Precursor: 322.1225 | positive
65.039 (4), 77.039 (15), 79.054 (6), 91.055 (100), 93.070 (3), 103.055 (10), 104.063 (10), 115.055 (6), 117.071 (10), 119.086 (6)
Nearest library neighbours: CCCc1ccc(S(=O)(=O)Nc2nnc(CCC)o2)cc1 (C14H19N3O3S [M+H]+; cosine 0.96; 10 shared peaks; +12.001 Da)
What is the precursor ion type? [M+H]+
Chemical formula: C15H19N3O3S
Which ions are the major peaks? 117.071 C9H9+, 104.063 C8H8+, 103.055 C8H7+, 91.055 C7H7+, 77.039 C6H5+
Are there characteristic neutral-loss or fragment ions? 91.055 = benzyl/tropylium; 77.039 = phenyl
Report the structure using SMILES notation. CC(C)c1cccc(S(=O)(=O)NCc2nc(C3CC3)no2)c1
Instrument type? Bruker timsTOF Pro 2
Which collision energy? 60 eV
CCS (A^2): 179.3
